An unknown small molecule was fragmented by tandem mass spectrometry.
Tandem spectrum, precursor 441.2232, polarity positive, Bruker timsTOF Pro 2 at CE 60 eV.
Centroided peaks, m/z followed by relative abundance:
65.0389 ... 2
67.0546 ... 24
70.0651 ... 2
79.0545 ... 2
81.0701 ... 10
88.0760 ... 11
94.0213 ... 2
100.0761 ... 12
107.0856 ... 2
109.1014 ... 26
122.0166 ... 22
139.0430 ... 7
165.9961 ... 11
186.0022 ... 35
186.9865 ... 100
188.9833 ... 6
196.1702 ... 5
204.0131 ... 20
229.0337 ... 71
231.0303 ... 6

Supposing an [M+H]+ ion, M works out to 441.2232 - 1.0073 = 440.2159 Da.
133 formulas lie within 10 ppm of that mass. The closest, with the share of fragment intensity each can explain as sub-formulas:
C16H33ClN6O6 +2.1 ppm, 86%
C15H33N6O7P +2.5 ppm, 88%
C22H33FN2O4S +3.2 ppm, 97%
m/z 94.0213 fits C22H33FN2O4S (as C6H3F+) and rules out C15H33N6O7P.
The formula C22H33FN2O4S best accounts for the observed fragments, at +3.2 ppm and RDBE 7.
The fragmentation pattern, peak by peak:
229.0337 C10H10FO3S+, loss of C12H24N2O
186.9865 C7H4FO3S+, loss of C15H30N2O
186.0022 C7H5FNO2S+, loss of C15H29NO2
109.1014 C8H13+, loss of C14H21FN2O4S
67.0546 C5H7+, loss of C17H27FN2O4S
The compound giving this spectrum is 2-fluoro-N-({1-[(morpholin-4-yl)methyl]cyclohexyl}methyl)-5-(propane-2-sulfonyl)benzamide, C22H33FN2O4S, SMILES CC(C)S(=O)(=O)c1ccc(F)c(C(=O)NCC2(CN3CCOCC3)CCCCC2)c1.
